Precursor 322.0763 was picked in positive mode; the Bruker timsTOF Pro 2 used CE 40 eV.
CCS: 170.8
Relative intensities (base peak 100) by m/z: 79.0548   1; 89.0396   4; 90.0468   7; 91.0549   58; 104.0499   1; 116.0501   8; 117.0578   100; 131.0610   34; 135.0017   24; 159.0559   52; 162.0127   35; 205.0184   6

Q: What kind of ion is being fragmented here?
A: [M+H]+
Q: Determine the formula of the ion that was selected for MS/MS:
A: C16H12N5OS+
Q: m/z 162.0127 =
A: C7H4N3S+
Q: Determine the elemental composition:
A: C16H11N5OS
Q: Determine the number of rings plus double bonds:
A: 14
Q: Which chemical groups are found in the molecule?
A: benzene ring; pyridine
Q: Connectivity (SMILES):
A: Cc1ccc(-c2nnc(Sc3ccc4nccnc4n3)o2)cc1
Q: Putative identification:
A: 2-(4-methylphenyl)-5-{pyrido[2,3-b]pyrazin-6-ylsulfanyl}-1,3,4-oxadiazole
